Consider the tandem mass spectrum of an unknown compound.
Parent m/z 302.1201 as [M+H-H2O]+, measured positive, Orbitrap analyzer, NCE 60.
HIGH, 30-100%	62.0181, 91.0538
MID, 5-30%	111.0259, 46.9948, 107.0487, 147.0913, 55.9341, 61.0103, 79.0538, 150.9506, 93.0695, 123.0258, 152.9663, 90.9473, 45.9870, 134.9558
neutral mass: 319.1242
precursor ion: C17H20NO2S+
fragments: 111.0259 C6H7S+; 107.0487 C7H7O+; 91.0538 C7H7+
diagnostic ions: 91.0538 = benzyl/tropylium
formula: C17H21NO3S
rdbe: 8
groups: amide, alcohol, benzene ring, thiophene
smiles: CC(C)c1ccc(OCC(=O)NCC(O)c2cccs2)cc1
